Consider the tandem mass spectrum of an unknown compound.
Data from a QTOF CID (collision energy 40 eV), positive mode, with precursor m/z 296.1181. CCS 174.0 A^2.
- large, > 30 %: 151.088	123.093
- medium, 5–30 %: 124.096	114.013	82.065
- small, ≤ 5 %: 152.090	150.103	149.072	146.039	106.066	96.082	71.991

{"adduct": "[M+H]+", "formula": "C12H17N5O2S", "smiles": "n1(C)nc(C)c(CC(=O)Nc2nc(COC)ns2)c1C"}
